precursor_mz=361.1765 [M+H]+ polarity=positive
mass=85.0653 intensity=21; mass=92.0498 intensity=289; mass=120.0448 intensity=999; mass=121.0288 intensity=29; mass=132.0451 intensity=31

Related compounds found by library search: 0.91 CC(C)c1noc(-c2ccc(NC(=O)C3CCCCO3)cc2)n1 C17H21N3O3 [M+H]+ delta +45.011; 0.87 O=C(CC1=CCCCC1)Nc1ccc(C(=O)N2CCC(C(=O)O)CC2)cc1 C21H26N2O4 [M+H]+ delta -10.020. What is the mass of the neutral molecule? 360.1685. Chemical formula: C19H24N2O5. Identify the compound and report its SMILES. O=C(O)C1CCN(C(=O)c2ccc(NC(=O)C3CCCOC3)cc2)CC1. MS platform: Bruker timsTOF Pro 2. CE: 60 eV. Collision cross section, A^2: 195.3.
